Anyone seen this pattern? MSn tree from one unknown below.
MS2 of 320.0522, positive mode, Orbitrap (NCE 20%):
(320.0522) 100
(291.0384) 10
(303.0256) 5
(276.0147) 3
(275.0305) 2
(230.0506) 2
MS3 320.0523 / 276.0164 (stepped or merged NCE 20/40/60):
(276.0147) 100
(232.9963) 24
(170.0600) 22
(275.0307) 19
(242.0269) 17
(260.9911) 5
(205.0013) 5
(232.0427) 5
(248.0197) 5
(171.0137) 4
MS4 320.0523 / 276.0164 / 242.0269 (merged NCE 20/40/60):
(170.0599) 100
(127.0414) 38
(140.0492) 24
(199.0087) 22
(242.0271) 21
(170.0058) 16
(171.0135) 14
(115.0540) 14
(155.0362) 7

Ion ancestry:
C14H14N3O2S2+, minus CH4N2 gives C13H10NO2S2+, minus H2S gives C13H8NO2S+
Adduct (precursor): [M+H]+
Elemental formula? C14H13N3O2S2
What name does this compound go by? 3-amino-6-(3-methoxyphenyl)-2-(methylsulfanyl)thieno[3,2-d]pyrimidin-4(3H)-one
Structure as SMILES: COc1cccc(-c2cc3nc(SC)n(N)c(=O)c3s2)c1
